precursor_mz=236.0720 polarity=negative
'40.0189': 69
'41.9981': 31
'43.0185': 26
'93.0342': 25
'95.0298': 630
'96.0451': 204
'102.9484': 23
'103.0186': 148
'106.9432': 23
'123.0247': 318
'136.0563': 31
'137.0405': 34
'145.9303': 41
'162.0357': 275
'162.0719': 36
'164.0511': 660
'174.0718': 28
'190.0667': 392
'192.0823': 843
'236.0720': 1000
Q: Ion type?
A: [M-H]-
Q: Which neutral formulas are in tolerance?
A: C7H13ClFN5O (0.0 ppm), C6H13FN5O2P (+0.8 ppm), C9H17Cl2N3 (-2.9 ppm), C12H12FNO3 (-3.6 ppm), C7H15N3O4S (+4.0 ppm); 10 CHNOPSFCl formulas within 5 ppm
Q: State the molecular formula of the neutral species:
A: C12H12FNO3
Q: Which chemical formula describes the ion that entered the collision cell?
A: C12H11FNO3-
Q: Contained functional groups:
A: carboxylic acid, amide, benzene ring, pyrrolidine, aryl fluoride
Q: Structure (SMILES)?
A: O=C(O)C1CCCN1C(=O)c1ccc(F)cc1
Q: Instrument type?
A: Orbitrap ID-X
Q: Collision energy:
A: NCE 20/30/60 merged
